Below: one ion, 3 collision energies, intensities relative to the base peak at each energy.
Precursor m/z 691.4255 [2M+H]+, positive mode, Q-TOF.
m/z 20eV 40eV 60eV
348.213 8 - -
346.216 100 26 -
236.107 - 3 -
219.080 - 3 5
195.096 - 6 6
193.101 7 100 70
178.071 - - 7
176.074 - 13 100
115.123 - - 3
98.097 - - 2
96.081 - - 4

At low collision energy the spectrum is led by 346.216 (C16H32N3O3S+); at high energy, 176.074 (C7H14NO2S+) takes over.
Question: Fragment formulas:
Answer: 346.216 C16H32N3O3S+, 176.074 C7H14NO2S+
Question: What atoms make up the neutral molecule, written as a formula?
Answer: C16H31N3O3S
Question: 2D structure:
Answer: CC1CN(S(C)(=O)=O)CCC1NC(=O)NC1CCCCCCC1
